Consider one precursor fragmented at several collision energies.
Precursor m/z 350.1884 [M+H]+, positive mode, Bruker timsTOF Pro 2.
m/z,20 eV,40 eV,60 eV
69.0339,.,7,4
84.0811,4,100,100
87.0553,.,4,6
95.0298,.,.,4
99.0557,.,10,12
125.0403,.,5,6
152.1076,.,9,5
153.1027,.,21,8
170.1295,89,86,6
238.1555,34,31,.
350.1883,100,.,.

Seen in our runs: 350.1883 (C18H25FN3O3+) tops the low-energy scan, 84.0811 (C5H10N+) tops the high-energy scan.
1. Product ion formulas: 238.1555 C12H20N3O2+; 170.1295 C8H16N3O+; 153.1027 C8H13N2O+; 99.0557 C4H7N2O+; 84.0811 C5H10N+
2. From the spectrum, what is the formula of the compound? C18H24FN3O3
3. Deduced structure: O=C(CCCOc1ccc(F)cc1)N1CCCC(N2CCNC2=O)C1
4. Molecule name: 1-{1-[4-(4-fluorophenoxy)butanoyl]piperidin-3-yl}imidazolidin-2-one
